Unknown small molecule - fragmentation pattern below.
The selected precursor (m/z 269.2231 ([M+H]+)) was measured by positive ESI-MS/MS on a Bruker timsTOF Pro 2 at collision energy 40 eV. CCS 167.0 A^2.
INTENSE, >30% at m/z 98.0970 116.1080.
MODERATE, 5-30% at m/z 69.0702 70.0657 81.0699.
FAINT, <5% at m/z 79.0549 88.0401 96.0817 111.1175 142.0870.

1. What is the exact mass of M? 268.2151
2. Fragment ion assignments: 116.1080 C6H14NO+, 98.0970 C6H12N+, 81.0699 C6H9+, 70.0657 C4H8N+, 69.0702 C5H9+
3. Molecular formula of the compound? C15H28N2O2
4. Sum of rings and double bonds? 3
5. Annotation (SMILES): CC1CCCC(NC(=O)N2CCCC(CO)C2)C1C
